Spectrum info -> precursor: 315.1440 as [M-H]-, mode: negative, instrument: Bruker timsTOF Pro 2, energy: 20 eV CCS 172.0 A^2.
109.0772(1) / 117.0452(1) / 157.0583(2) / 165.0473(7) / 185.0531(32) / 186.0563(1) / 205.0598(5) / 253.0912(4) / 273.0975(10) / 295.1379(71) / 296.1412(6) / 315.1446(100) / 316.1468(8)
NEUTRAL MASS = 316.1511
FORMULA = C14H19F3N4O
PRECURSOR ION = C14H18F3N4O-
FRAGMENTS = 295.1379 C14H17F2N4O-; 273.0975 C11H12F3N4O-; 185.0531 C8H7F2N2O-
NEUTRAL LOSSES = FH (hydrogen fluoride) to 295.1379, C3H6 (propene) to 273.0975
SMILES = CC(C)n1nccc1C(=O)NCC12CNCC1(C(F)(F)F)C2
